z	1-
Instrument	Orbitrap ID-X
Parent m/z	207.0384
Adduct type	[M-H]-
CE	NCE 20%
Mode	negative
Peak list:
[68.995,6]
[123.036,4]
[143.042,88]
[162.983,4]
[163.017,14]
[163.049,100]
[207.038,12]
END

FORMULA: C7H7F3N2O2
SMILES: Cc1cc(C(F)(F)F)nn1CC(=O)O
